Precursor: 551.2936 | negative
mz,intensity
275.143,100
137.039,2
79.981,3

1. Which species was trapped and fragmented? [2M-H]-
2. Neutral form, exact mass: 276.1508
3. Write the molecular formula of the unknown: C12H24N2O3S
4. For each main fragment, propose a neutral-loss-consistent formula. 275.143 C12H23N2O3S-, 79.981 H2NO2S-
5. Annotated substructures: amide; sulfonamide
6. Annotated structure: CCC1CCC(C(=O)NCC(C)S(N)(=O)=O)CC1
7. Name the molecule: (1s,4r)-4-ethyl-N-(2-sulfamoylpropyl)cyclohexane-1-carboxamide
8. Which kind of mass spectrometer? Bruker timsTOF Pro 2
9. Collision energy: 40 eV
10. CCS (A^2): 235.3
